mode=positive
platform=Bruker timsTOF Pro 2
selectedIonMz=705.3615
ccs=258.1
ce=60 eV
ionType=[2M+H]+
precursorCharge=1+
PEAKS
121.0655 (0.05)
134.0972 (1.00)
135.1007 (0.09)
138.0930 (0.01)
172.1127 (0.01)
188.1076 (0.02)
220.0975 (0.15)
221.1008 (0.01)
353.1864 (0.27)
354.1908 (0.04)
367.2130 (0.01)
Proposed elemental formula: C21H24N2O3
Write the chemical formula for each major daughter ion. 353.1864 C21H25N2O3+, 220.0975 C12H14NO3+, 134.0972 C9H12N+, 121.0655 C8H9O+
Molecular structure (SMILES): Cc1cccc(N2CC(C(=O)NCCc3cccc(O)c3)CC2=O)c1C
